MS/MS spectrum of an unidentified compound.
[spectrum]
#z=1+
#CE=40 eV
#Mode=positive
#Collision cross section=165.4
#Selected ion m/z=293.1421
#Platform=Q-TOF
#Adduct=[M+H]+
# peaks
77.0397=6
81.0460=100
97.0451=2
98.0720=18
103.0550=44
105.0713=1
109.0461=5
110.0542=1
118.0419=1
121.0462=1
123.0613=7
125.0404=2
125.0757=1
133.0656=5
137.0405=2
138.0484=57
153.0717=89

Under [M+H]+, neutral M equals 293.1421 - 1.0073 = 292.1348 Da.
10 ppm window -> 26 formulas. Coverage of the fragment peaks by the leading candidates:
C11H18F2N4O3 +0.4 ppm, 100%
C12H22FN2O3P -1.3 ppm, 99%
C14H17FN4O2 +4.3 ppm, 100%
C11H21FN4O2S -7.2 ppm, 99%
Coverage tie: C14H17FN4O2 and C11H18F2N4O3. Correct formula C14H17FN4O2, mass error +4.3 ppm, RDBE 8.
Product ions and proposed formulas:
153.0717 C9H10FO+, loss of C5H8N4O
123.0613 C8H8F+, loss of C6H10N4O2
109.0461 C7H6F+, loss of C7H12N4O2; fluorobenzyl
98.0720 C4H8N3+, loss of C10H10FNO2
Substructures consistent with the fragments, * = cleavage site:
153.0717 *C(C)c1cc(F)ccc1OC
123.0613 *c1ccc(F)cc1C(*)C
98.0720 *NCc1cc[nH]n1
The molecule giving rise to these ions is COc1ccc(F)cc1C(C)NC(=O)NCc1cc[nH]n1 (C14H17FN4O2).
